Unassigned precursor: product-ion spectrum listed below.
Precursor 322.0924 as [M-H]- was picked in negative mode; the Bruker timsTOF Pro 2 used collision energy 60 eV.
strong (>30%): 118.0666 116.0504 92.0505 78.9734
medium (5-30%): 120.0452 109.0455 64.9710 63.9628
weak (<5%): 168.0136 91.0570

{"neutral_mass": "323.0991", "precursor_ion": "C16H17FNO3S-", "formula": "C16H18FNO3S", "rdbe": "8", "smiles": "O=S(=O)(Cc1ccccc1F)NC(CO)Cc1ccccc1"}
